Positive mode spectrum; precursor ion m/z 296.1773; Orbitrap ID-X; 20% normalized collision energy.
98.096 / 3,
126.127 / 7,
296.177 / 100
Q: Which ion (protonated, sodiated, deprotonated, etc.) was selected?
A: [M+H]+
Q: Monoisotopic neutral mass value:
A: 295.1703
Q: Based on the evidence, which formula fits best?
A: C17H26ClNO
Q: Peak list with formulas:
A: 126.127 C8H16N+
Q: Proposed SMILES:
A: Clc1ccc(CCCOCCCN2CCCCC2)cc1
Q: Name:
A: Pitolisant
